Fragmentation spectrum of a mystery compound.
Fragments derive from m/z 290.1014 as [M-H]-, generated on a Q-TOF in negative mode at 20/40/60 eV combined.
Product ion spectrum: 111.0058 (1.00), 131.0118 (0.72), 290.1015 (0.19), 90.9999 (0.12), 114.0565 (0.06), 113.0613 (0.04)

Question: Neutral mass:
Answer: 291.1082
Question: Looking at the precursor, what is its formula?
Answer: C13H15F3NO3-
Question: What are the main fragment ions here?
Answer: 131.0118 C6H2F3-; 114.0565 C5H8NO2-; 113.0613 C6H9O2-
Question: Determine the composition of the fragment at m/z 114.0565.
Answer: C5H8NO2-
Question: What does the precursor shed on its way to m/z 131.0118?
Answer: C7H13NO3
Question: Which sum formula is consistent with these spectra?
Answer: C13H16F3NO3
Question: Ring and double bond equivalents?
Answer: 5
Question: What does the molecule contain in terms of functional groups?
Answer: amide, alcohol, methoxy, benzene ring, aryl fluoride
Question: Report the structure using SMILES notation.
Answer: COCC(C)(CCO)NC(=O)c1cc(F)c(F)cc1F
Question: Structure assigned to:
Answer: 2,4,5-trifluoro-N-(4-hydroxy-1-methoxy-2-methylbutan-2-yl)benzamide
